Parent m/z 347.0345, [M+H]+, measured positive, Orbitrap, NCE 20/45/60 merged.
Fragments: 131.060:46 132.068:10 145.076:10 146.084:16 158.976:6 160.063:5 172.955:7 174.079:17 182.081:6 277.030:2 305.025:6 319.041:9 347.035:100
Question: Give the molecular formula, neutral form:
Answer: C17H12Cl2N2O2
Question: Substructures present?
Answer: ketone, benzene ring, aryl chloride
Question: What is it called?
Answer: 1-(3,4-dichlorophenyl)-2-[(3-methyl-2-quinoxalinyl)oxy]ethanone
Question: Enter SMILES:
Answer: Cc1nc2ccccc2nc1OCC(=O)c1ccc(Cl)c(Cl)c1
